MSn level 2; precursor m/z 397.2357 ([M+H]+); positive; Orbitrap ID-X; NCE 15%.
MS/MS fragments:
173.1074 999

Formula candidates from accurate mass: C12H30FN10O2P (+2.4 ppm), C21H28N6O2 (+2.6 ppm), C17H34ClFN4O3 (-4.9 ppm); 31 CHNOPSFCl formulas within 5 ppm
Molecular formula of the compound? C21H28N6O2
Please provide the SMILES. C1(NCc2nc(C(C)C)n3ccccc23)CCN(c2cc(=O)n(C)c(=O)n2C)C1
